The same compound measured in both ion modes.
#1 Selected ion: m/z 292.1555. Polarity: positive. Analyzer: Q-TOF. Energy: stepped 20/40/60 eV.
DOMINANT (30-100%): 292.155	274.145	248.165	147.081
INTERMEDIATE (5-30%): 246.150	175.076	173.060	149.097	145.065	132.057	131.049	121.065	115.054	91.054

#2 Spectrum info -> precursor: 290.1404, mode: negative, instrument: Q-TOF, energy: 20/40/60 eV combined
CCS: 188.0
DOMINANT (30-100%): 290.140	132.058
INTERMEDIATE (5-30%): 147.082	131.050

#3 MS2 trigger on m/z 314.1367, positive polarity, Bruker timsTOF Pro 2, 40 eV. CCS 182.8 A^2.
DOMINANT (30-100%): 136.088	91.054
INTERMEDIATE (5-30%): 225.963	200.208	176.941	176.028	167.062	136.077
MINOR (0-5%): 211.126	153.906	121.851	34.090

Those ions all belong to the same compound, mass 291.1482 from 292.1555 as [M+H]+, 291.1477 from 290.1404 as [M-H]-, 291.1475 from 314.1367 as [M+Na]+.
Chemical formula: C16H21NO4. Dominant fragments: from the [M+Na]+ precursor, 136.088 C9H12O+, 136.077 C8H10NO+, 91.054 C7H7+. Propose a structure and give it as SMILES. CCCCN1C(=O)CC(C(=O)O)C1c1ccc(OC)cc1. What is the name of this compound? 1-butyl-2-(4-methoxyphenyl)-5-oxopyrrolidine-3-carboxylic acid.
